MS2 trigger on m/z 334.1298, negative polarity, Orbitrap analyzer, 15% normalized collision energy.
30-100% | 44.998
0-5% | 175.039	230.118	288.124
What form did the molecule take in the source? [M+HCOO]-. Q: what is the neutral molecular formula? C16H19NO4. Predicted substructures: amide, benzene ring. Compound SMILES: Cc1cc(=O)oc2cc(OCC(=O)NCC(C)C)ccc12.
